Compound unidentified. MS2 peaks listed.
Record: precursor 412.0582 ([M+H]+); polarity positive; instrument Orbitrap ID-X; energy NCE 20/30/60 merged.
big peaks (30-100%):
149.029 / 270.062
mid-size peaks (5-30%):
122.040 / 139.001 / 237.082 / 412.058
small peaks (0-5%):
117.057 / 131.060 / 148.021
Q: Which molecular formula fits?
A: C20H14FN3O2S2
Q: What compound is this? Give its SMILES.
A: O=S(=O)(Nc1ccccc1-c1csc(-c2ccccc2F)n1)c1cccnc1
